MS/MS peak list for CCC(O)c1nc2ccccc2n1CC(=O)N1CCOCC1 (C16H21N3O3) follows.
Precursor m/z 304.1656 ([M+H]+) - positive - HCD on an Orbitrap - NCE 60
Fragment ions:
43.0179 2
56.0495 7
58.0651 7
70.0650 8
72.0807 4
86.0599 25
100.0756 100
128.0705 6
131.0603 4
156.0681 5
157.0760 10
169.0760 3
171.0917 26
173.1075 2
199.0867 9
246.1240 3
286.1555 11
